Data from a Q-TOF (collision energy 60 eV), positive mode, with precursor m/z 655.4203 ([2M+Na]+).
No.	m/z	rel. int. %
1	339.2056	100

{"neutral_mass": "316.2151", "formula": "C19H28N2O2", "precursor_ion": "C38H56N4NaO4+", "rdbe": "7"}
